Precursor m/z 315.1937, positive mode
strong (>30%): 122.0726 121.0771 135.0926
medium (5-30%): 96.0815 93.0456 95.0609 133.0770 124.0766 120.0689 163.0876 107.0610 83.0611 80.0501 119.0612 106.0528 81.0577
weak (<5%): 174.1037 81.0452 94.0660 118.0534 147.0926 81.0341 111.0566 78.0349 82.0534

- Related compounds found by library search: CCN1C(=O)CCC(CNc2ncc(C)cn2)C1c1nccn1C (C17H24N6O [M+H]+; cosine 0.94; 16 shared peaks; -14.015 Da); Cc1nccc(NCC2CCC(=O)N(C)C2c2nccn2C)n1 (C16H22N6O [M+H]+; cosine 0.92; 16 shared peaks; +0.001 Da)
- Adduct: [M+H]+
- Which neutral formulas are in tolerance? C8H24ClFN10 (+2.0 ppm), C14H27N4O2P (-2.4 ppm), C16H22N6O (+2.9 ppm), C16H30N2S2 (+4.4 ppm), C12H28ClFN4O2 (-6.6 ppm); 23 CHNOPSFCl formulas within 10 ppm
- Chemical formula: C16H22N6O
- Exercise: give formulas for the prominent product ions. 135.0926 C8H11N2+, 122.0726 C6H8N3+, 121.0771 C7H9N2+
- Any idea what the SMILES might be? Cc1cnc(NCC2CCC(=O)N(C)C2c2nccn2C)nc1
- Compound: (5R,6S)-1-methyl-6-(1-methyl-1H-imidazol-2-yl)-5-{[(5-methylpyrimidin-2-yl)amino]methyl}piperidin-2-one
- MS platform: Bruker timsTOF Pro 2
- Collision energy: 60 eV
- CCS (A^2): 173.4
